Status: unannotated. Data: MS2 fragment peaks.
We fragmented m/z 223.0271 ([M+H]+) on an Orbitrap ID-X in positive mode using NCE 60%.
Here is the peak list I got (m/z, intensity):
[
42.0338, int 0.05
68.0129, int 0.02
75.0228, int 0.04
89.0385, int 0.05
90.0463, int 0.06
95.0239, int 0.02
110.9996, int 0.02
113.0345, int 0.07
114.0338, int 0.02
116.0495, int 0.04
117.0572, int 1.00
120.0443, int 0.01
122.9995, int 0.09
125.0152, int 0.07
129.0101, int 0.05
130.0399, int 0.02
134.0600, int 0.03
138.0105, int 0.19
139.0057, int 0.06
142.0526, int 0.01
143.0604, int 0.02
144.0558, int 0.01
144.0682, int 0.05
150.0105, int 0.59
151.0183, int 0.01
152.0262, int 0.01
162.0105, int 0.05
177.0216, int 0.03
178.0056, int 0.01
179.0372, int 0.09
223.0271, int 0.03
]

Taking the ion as [M+H]+, the neutral mass is 223.0271 - 1.0073 = 222.0198 Da.
Taking C10H7ClN2O2 from the 10 candidates at 5 ppm (+1.0 ppm error, RDBE 8).
Top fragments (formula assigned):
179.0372 C9H8ClN2+, loss of carbon dioxide (CO2)
177.0216 C9H6ClN2+, loss of formic acid (or H2O + CO) (CH2O2)
162.0105 C9H5ClN+, loss of CH3NO2
144.0682 C9H8N2+, loss of CClO2
125.0152 C7H6Cl+, loss of C3H2N2O2; chlorobenzyl
113.0345 C4H5N2O2+, loss of C6H3Cl
75.0228 C6H3+, loss of C4H5ClN2O2
Fragment-to-structure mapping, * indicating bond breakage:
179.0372 *c1cncn1-c1ccccc1Cl
177.0216 *c1cncn1-c1ccccc1Cl
144.0682 *c1ccccc1-n1cncc1*
113.0345 *n1cncc1C(=O)O
Formula C10H7ClN2O2 - structure O=C(O)c1cncn1-c1ccccc1Cl.
